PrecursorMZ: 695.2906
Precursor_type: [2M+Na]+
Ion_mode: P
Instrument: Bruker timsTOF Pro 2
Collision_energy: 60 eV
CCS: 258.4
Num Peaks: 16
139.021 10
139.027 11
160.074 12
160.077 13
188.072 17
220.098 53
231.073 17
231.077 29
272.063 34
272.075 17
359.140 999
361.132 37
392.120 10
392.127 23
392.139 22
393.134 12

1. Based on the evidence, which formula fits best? C17H24N2O3S
2. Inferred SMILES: Cc1cc(C(=O)N2CCCC(C(=O)N3CCOCC3)C2)c(C)s1
